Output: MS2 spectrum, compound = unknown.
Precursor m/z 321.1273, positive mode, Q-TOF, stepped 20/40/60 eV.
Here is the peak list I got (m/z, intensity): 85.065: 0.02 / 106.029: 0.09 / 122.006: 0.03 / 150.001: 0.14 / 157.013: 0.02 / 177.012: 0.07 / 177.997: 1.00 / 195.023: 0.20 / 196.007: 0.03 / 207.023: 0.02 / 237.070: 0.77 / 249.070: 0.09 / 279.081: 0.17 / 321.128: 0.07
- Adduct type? [M+H]+
- Formula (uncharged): C16H20N2O3S
- Assigned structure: c1(-c2ccoc2)nc(C(=O)N(C(C)C)C2CCOCC2)cs1
